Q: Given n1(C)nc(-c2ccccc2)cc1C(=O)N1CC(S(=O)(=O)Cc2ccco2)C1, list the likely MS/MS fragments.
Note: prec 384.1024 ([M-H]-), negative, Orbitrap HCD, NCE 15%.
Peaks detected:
384.102 0.02 <C19H18N3O4S->
338.107 0.03
320.141 0.03
304.076 1.00 <C14H14N3O3S->
242.093 0.06
240.114 0.04 <C14H14N3O->
157.077 0.02 <C10H9N2->
144.996 0.09 <C5H5O3S->
63.962 0.15 <O2S->
44.998 0.61
